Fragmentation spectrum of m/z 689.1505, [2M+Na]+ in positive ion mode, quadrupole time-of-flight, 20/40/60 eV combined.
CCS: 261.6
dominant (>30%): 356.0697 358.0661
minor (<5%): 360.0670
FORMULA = C14H20ClNO4S
RDBE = 5
